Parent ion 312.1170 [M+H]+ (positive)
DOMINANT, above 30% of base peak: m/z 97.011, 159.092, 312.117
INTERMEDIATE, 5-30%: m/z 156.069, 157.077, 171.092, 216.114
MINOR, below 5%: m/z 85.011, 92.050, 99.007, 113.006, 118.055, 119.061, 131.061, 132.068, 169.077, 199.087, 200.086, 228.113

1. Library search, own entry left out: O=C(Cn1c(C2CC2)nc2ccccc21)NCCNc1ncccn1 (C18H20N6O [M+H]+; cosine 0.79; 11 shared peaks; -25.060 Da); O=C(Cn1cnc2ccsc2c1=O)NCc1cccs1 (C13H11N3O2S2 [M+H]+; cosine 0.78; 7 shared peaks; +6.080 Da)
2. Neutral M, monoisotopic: 311.1092
3. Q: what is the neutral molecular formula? C17H17N3OS
4. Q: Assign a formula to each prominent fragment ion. 216.114 C12H14N3O+, 171.092 C11H11N2+, 159.092 C10H11N2+, 157.077 C10H9N2+, 97.011 C5H5S+
5. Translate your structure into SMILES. O=C(Cn1c(C2CC2)nc2ccccc21)NCc1ccsc1
6. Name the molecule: 2-(2-cyclopropyl-1H-1,3-benzodiazol-1-yl)-N-[(thiophen-3-yl)methyl]acetamide
7. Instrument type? Bruker timsTOF Pro 2
8. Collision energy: 20/40/60 eV combined
9. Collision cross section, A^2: 174.8
